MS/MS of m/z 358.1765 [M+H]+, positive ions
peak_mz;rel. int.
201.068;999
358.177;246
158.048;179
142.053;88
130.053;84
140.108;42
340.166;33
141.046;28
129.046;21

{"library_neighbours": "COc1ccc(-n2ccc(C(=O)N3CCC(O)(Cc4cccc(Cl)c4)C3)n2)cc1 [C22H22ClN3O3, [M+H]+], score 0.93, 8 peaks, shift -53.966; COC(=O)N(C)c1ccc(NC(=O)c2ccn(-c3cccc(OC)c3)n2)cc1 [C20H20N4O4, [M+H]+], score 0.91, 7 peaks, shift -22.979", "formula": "C19H23N3O4", "neutral_losses": "H2O (water) to 340.166", "name": "3-{1-[1-(4-methoxyphenyl)-1H-pyrazole-3-carbonyl]piperidin-2-yl}propanoic acid", "smiles": "COc1ccc(-n2ccc(C(=O)N3CCCCC3CCC(=O)O)n2)cc1", "instrument": "Bruker timsTOF Pro 2", "collision_energy": "20/40/60 eV combined", "ccs": "188.3"}
